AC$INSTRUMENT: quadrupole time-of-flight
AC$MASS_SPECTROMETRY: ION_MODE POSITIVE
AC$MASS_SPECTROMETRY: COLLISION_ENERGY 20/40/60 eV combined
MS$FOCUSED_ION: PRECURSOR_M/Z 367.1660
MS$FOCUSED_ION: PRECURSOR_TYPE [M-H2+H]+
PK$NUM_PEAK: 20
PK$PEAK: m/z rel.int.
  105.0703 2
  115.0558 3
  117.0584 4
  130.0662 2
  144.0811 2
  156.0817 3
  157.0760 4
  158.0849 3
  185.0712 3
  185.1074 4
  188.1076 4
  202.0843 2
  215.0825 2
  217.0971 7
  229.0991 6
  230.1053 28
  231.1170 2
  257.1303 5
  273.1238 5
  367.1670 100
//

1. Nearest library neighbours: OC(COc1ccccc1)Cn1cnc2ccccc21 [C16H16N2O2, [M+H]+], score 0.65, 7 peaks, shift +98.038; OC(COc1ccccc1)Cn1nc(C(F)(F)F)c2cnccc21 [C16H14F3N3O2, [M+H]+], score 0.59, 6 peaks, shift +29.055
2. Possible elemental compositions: C21H24N2O4 (+2.1 ppm), C15H26F2N2O6 (-4.1 ppm), C16H30FO6P (-5.5 ppm), C11H28N8O2S2 (-8.9 ppm); 69 CHNOPSFCl formulas within 10 ppm
3. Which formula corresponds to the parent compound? C21H24N2O4
4. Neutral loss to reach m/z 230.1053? C8H9O2
5. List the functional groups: alcohol, tertiary amine, carbamate, benzene ring
6. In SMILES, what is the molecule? O=C1OCCN1c1cccc2c1CCN(CC(O)COc1ccccc1)C2
